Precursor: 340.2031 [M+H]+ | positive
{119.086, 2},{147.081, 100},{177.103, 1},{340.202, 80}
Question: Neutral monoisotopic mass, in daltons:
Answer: 339.1947
Question: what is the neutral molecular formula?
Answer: C20H25N3O2
Question: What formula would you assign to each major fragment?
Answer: 147.081 C10H11O+
Question: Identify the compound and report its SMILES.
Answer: c1(C)cc(C)c(C(=O)NCc2cccc(N3CCOCC3)n2)c(C)c1
Question: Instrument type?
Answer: Bruker timsTOF Pro 2
Question: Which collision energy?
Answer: 20 eV
Question: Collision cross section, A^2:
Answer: 184.7
